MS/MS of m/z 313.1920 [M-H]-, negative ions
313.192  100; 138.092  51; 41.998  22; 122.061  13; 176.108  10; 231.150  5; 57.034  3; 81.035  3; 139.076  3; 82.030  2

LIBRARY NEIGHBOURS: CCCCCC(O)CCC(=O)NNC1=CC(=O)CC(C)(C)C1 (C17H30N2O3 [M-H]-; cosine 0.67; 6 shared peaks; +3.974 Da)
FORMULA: C19H26N2O2
PRECURSOR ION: C19H25N2O2-
FRAGMENTS: 138.092 C8H12NO-, 122.061 C7H8NO-, 41.998 CNO-
SMILES: CC1(C)CC(=O)C=C(NNC(=O)c2ccc(C(C)(C)C)cc2)C1
NAME: 4-tert-butyl-N'-(5,5-dimethyl-3-oxo-1-cyclohexen-1-yl)benzohydrazide
INSTRUMENT: Orbitrap ID-X, MSn scans merged into one pseudo-MS2
COLLISION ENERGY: stepped or merged NCE 20/40/60
